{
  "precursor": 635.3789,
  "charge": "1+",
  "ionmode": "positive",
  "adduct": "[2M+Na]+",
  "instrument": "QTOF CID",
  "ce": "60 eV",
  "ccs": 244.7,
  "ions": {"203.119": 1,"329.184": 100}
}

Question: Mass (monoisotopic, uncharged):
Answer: 306.1943
Question: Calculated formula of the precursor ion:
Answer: C34H52N4NaO6+
Question: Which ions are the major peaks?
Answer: 329.184 C17H26N2NaO3+
Question: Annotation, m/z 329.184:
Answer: C17H26N2NaO3+
Question: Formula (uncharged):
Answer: C17H26N2O3
Question: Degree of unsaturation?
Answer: 6
Question: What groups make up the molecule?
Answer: amide, methoxy, pyridine
Question: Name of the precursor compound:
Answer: N-[(4-methoxy-3,5-dimethylpyridin-2-yl)methyl]-N,2-dimethyloxane-3-carboxamide
Question: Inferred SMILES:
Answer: COc1c(C)cnc(CN(C)C(=O)C2CCCOC2C)c1C
